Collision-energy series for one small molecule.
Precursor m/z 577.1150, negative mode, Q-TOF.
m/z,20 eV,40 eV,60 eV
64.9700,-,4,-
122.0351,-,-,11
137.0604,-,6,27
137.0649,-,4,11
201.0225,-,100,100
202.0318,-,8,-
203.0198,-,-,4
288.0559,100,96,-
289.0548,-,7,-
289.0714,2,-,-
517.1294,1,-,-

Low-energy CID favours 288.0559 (C11H14NO6S-), whereas high-energy CID favours 201.0225 (C8H9O4S-).
State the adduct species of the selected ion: [2M-H]-. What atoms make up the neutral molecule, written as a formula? C11H15NO6S. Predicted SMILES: COc1cc(OC)cc(S(=O)(=O)N(C)CC(=O)O)c1.
